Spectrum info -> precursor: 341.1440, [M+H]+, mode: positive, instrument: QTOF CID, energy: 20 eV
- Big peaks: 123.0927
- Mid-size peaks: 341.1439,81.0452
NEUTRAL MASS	340.1358
FORMULA	C18H20N4OS
PRECURSOR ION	C18H21N4OS+
FRAGMENTS	123.0927 C7H11N2+; 81.0452 C4H5N2+
RDBE	11
GROUPS	thioether; benzene ring; imidazole; pyrimidine
NAME	5-methyl-6-phenyl-2-({[1-(propan-2-yl)-1H-imidazol-2-yl]methyl}sulfanyl)-1,4-dihydropyrimidin-4-one
SMILES	S(Cc1nccn1C(C)C)c1nc(=O)c(C)c(-c2ccccc2)[nH]1
